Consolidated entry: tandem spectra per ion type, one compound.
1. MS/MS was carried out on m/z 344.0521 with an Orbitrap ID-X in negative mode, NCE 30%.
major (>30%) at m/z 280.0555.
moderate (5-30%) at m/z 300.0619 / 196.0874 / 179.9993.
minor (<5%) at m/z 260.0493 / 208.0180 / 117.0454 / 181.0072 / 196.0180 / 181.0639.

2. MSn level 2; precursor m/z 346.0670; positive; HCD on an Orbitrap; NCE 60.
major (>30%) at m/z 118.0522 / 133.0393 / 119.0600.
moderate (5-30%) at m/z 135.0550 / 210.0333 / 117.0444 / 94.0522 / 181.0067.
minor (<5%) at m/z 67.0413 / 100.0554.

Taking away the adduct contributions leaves 345.0594 from 344.0521 as [M-H]-, 345.0597 from 346.0670 as [M+H]+.
1. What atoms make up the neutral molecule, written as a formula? C13H13F2N3O4S
2. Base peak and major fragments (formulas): from the [M+H]+ precursor, 210.0333 C8H8N3O2S+; 181.0067 C7H5N2O2S+; 119.0600 C7H7N2+; 118.0522 C7H6N2+; 117.0444 C7H5N2+
3. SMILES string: O=C(O)C1CN(S(=O)(=O)c2c[nH]c3ncccc23)CCC1(F)F
